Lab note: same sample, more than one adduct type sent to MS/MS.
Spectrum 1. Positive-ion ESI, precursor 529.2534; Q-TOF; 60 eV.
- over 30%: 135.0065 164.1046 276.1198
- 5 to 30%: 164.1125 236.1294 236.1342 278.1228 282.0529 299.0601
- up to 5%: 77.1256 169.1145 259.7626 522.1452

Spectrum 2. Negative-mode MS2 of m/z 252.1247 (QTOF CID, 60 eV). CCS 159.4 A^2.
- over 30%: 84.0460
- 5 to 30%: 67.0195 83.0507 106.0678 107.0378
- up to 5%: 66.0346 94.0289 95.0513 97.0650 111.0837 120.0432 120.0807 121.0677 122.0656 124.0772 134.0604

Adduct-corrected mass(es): 253.1321 from 529.2534 as [2M+Na]+; 253.1320 from 252.1247 as [M-H]-.
What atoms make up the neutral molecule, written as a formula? C13H19NO4
Identify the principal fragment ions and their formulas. from the [2M+Na]+ precursor, 276.1198 C13H19NNaO4+, 236.1294 C13H18NO3+, 164.1046 C8H15NNaO+, 135.0065 C7H3O3+
Give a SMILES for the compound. C1(C(=O)O)CC1C(=O)N(CC1CCOC1)C1CC1
